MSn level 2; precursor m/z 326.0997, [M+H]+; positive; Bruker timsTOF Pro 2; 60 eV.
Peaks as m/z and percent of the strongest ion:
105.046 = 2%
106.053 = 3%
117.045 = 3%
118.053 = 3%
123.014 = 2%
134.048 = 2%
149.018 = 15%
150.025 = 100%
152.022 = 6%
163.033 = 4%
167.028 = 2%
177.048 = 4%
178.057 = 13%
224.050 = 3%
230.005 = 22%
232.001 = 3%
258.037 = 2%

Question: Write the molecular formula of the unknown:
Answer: C14H19N3O2S2
Question: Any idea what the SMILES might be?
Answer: CCn1c(SC2CCCC2)nc2cc(S(N)(=O)=O)ccc21
